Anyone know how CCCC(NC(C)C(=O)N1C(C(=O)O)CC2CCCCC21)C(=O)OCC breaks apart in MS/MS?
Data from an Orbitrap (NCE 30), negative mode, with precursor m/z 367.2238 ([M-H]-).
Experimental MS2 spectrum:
# LARGE (>30%)
168.103 [C9H14NO2-] / 367.222 [C19H31N2O5-] / 124.076 [C7H10NO-]
# MEDIUM (5-30%)
180.139 [C11H18NO-] / 249.196 [C15H25N2O-] / 96.081 [C6H10N-]
# SMALL (<5%)
224.129 [C12H18NO3-] / 237.124 [C12H17N2O3-]
